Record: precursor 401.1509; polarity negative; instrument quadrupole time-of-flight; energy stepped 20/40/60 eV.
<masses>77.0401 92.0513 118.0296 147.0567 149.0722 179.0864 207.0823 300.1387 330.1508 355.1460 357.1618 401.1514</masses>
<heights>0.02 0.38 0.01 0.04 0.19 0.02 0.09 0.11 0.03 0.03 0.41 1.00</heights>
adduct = [M-H]-
neutral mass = 402.1580
formula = C24H22N2O4
fragments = 357.1618 C23H21N2O2-; 300.1387 C21H18NO-; 207.0823 C15H11O-; 149.0722 C8H9N2O-; 92.0513 C6H6N-
rdbe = 15
smiles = c1cccc(CCc2ccccc2C(=O)Nc2ccc(C(=O)NCC(=O)O)cc2)c1
